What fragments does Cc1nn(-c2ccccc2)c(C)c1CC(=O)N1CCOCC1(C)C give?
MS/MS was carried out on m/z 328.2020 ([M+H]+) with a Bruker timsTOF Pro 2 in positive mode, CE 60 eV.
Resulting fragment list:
77.0389 (94), 115.0544 (80), 118.0655 (133), 128.0500 (107), 130.0656 (278), 143.0734 (228), 144.0811 (778), 168.0809 (132), 169.0781 (102), 171.0922 (88), 185.1079 (999)
